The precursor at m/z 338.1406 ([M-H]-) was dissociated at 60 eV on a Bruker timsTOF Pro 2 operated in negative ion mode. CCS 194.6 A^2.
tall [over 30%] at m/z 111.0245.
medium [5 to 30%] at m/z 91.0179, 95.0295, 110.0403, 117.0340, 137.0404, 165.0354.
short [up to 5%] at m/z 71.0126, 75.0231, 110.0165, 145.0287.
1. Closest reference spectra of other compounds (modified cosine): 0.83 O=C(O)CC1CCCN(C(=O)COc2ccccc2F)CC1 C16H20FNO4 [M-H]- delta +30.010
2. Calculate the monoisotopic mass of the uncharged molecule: 339.1482
3. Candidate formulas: C17H22FNO5 (-1.0 ppm), C18H23F2NOS (+3.1 ppm), C10H19F2N7O4 (+3.6 ppm), C13H26NO7P (+9.4 ppm); 47 CHNOPSFCl formulas within 10 ppm
4. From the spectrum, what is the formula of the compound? C17H22FNO5
5. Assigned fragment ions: 137.0404 C8H6FO-, 95.0295 C6H4F-, 91.0179 C6H3O-
6. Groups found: carboxylic acid, amide, methoxy, benzene ring, piperidine, aryl fluoride
7. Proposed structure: COCC1(C(=O)O)CCN(C(=O)C(C)Oc2cccc(F)c2)CC1
